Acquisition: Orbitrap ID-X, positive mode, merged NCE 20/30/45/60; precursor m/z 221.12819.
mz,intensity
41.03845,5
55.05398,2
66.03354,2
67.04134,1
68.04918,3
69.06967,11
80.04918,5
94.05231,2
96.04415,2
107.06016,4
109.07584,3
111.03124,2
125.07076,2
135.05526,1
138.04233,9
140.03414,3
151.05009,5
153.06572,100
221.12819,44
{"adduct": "[M+H]+", "neutral_mass": "220.1212", "formula": "C12H16N2O2", "smiles": "CN(c1cc(C(=O)O)ccn1)C1CCCC1"}
